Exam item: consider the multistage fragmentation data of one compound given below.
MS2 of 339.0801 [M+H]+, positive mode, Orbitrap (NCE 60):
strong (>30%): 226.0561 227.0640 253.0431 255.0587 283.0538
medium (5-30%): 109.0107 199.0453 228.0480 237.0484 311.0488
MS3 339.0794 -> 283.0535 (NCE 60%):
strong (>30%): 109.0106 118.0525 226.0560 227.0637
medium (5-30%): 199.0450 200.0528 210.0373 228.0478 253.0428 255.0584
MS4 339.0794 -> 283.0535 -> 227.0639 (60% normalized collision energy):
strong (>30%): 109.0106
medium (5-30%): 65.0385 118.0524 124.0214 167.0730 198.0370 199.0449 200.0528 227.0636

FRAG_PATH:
C18H15N2O3S+ -(C3H4O)-> C15H11N2O2S+ -(C2O2)-> C13H11N2S+
Formula:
C18H14N2O3S
SMILES:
c1cccc2sc(-c3ccc(NC(=O)C4=COCCO4)cc3)nc12
